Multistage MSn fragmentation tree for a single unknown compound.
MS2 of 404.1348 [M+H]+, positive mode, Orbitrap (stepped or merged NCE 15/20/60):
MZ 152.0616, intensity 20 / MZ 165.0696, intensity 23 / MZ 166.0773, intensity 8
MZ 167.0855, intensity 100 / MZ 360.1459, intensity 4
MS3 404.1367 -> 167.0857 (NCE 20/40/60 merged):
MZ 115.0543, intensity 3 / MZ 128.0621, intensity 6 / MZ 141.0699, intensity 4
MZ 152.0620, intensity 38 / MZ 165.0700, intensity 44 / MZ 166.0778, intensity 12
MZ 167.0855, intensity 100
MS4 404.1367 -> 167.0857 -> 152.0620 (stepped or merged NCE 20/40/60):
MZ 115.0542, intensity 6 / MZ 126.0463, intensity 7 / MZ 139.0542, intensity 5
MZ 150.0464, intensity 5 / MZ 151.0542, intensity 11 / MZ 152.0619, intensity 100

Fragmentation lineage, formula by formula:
C21H18N5O4+ -(C8H7N5O4)-> C13H11+ -(CH3)-> C12H8+
Question: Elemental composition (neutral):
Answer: C21H17N5O4
Question: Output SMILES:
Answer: c1(C(OC(=O)Nc2ncnc3c2ncn3CC(=O)O)c2ccccc2)ccccc1
